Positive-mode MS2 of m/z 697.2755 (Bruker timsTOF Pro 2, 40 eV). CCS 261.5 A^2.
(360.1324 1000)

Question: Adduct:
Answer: [2M+Na]+
Question: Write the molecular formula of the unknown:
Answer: C19H19N3O3
Question: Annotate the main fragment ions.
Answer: 360.1324 C19H19N3NaO3+
